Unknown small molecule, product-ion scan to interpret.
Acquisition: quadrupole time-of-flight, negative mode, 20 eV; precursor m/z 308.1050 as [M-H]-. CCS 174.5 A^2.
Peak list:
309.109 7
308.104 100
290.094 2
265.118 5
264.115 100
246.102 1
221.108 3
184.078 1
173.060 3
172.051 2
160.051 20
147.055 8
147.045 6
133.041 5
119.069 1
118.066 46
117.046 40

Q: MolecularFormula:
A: C17H15N3O3
Q: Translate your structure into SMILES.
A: C(=O)(NC(Cc1ccccc1)C(=O)O)c1ccc2nccn2c1
